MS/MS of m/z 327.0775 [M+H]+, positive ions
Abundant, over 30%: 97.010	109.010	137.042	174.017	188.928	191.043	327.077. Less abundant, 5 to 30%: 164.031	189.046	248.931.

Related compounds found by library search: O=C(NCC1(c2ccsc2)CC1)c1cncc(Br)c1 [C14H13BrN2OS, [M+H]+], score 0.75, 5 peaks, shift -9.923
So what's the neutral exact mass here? 326.0701
Which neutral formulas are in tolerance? C9H12F6N2O4 (+0.3 ppm), C15H13F3N2OS (+0.5 ppm), C18H15O4P (-1.8 ppm), C14H12F2N2O5 (-3.7 ppm); 44 CHNOPSFCl formulas within 5 ppm
Elemental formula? C15H13F3N2OS
For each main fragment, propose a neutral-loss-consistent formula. 174.017 C7H3F3NO+; 137.042 C8H9S+; 109.010 C6H5S+
Structural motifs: amide; pyridine; thiophene; trifluoromethyl
What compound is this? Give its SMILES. O=C(NCC1(c2ccsc2)CC1)c1ccc(C(F)(F)F)nc1
MS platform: Orbitrap ID-X
Collision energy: NCE 20/30/60 merged
